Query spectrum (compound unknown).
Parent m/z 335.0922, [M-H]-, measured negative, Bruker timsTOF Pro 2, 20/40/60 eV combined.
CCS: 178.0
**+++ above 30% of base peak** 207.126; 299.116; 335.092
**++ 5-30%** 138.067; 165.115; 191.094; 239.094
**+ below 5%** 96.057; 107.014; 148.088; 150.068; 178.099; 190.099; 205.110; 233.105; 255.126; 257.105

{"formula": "C15H17ClN4O3", "smiles": "CC(=O)Nc1c[nH]nc1C1CCCN(C(=O)c2ccc(Cl)o2)C1"}
